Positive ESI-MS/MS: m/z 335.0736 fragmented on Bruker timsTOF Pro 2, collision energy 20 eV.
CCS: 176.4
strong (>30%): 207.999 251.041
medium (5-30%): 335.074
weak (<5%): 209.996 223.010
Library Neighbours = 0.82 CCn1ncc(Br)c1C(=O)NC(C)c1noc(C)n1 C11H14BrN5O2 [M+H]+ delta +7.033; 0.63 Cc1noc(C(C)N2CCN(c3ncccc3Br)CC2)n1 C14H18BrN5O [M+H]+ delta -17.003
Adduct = [M+H]+
Candidate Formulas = C15H15ClN4OS (+2.4 ppm), C13H17ClFN2O3P (+4.2 ppm), C12H12F6O4 (+7.0 ppm), C12H21ClF2O2S2 (+7.1 ppm); 102 CHNOPSFCl formulas within 10 ppm
Formula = C15H15ClN4OS
Smiles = Cc1nc(CN(C)Cc2csc(-c3ccc(Cl)cc3)n2)no1
